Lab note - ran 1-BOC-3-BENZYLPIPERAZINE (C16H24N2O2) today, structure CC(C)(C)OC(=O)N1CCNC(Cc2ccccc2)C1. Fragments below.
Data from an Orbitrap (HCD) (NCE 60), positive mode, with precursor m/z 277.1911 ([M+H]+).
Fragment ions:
44.049:62 "C2H6N+"
56.049:8 "C3H6N+"
57.070:64 "C4H9+"
68.049:3 "C4H6N+"
73.076:24 "C3H9N2+"
85.076:16 "C4H9N2+"
91.054:100 "C7H7+"
105.070:3 "C8H9+"
115.054:6 "C9H7+"
117.070:83 "C9H9+"
134.096:47 "C9H12N+"
160.112:9 "C11H14N+"
177.139:34 "C11H17N2+"
